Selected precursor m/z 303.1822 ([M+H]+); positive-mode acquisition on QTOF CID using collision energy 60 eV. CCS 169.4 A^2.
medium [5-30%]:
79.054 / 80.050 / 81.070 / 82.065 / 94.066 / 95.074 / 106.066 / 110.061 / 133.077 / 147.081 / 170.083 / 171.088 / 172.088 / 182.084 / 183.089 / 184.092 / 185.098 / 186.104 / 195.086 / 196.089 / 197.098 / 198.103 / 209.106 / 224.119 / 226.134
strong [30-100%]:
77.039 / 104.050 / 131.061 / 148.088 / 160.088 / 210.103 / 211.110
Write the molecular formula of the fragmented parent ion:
C16H23N4O2+
Write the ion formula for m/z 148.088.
C8H10N3+
Formula:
C16H22N4O2
Can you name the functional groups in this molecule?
amide, alcohol, aniline nitrogen, nitrile, pyridine, piperidine
Identify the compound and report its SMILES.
CNC(=O)CC1(O)CCCN(c2nc(C)cc(C)c2C#N)C1
